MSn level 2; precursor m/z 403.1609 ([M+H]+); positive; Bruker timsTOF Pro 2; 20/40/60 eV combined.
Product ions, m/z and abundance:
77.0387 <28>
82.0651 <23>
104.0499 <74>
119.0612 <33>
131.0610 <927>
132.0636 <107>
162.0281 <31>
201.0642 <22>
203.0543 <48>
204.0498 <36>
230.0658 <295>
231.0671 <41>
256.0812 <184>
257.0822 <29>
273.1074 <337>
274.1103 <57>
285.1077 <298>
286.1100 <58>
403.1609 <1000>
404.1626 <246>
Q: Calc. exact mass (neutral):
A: 402.1528
Q: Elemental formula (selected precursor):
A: C18H18F3N8+
Q: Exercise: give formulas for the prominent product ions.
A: 285.1077 C11H12F3N6+; 273.1074 C10H12F3N6+; 256.0812 C10H9F3N5+; 230.0658 C8H7F3N5+; 204.0498 C6H5F3N5+; 131.0610 C8H7N2+; 119.0612 C7H7N2+
Q: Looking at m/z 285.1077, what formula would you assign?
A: C11H12F3N6+
Q: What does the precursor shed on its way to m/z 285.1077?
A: C7H6N2
Q: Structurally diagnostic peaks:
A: 77.0387 = phenyl
Q: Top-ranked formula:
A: C18H17F3N8
Q: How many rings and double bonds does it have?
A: 13
Q: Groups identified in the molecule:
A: tertiary amine; aniline nitrogen; benzene ring; piperazine; imidazole; pyrimidine; trifluoromethyl
Q: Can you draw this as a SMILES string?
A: C1CN(c2cc(C(F)(F)F)nc3ncnn23)CCN1Cc1nc2ccccc2[nH]1
